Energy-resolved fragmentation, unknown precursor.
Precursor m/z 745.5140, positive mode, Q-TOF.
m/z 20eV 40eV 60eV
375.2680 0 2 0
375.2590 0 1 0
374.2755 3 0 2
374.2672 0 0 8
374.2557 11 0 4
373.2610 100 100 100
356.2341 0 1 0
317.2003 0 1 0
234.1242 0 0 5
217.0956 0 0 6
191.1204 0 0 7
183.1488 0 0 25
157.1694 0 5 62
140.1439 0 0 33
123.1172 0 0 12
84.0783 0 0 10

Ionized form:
[2M+H]+
Top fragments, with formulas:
373.2610 C21H33N4O2+, 183.1488 C10H19N2O+, 157.1694 C9H21N2+, 140.1439 C9H18N+, 123.1172 C9H15+
Determine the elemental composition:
C21H32N4O2
Predicted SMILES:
CC1(C)CC(NC(=O)NCc2cccc(NC(=O)C3CC3)c2)CC(C)(C)N1
